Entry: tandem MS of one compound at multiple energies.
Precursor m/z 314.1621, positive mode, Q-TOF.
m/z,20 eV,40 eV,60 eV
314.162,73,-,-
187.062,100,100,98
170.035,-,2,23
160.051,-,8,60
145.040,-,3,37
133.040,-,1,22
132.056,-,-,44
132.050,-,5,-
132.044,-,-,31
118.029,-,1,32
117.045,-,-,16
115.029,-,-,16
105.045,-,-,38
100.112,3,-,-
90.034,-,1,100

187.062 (C9H7N4O+) is most intense at low collision energy but is overtaken by 90.034 (C6H4N+) at high collision energy.
Ionized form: [M+H]+
Which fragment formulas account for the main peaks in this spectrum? 187.062 C9H7N4O+, 170.035 C9H4N3O+, 133.040 C7H5N2O+, 132.044 C8H6NO+, 118.029 C7H4NO+, 105.045 C6H5N2+, 90.034 C6H4N+
Elemental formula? C16H19N5O2
Any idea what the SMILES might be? C=C(C)CN(CC)C(=O)C(=O)Nc1ccc(-n2cncn2)cc1
